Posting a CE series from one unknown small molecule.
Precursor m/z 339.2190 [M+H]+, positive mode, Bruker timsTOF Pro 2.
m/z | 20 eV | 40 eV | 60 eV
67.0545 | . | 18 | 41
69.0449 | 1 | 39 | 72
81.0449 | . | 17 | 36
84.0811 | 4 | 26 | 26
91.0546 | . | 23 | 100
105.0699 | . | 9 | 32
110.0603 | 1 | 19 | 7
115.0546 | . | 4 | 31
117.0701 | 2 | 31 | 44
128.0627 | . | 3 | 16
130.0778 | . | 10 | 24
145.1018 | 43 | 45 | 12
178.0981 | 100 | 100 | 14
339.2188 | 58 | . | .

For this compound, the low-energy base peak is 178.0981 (C9H12N3O+) and the high-energy base peak is 91.0546 (C7H7+).
1. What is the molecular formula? C20H26N4O
2. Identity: N-[(1-benzylcyclopropyl)methyl]-4-(1H-pyrazol-1-yl)piperidine-1-carboxamide
3. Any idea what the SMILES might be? O=C(NCC1(Cc2ccccc2)CC1)N1CCC(n2cccn2)CC1
